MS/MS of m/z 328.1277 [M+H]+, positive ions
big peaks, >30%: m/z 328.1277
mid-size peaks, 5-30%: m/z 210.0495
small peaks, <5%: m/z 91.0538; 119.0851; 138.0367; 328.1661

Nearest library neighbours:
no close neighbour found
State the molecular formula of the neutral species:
C18H18FN3S
Identify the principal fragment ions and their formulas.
210.0495 C9H9FN3S+; 91.0538 C7H7+
Write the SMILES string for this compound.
c1(C)nnc(SCCCc2ccccc2)n1-c1ccc(F)cc1
Instrument:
Orbitrap ID-X
Which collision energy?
NCE 20%
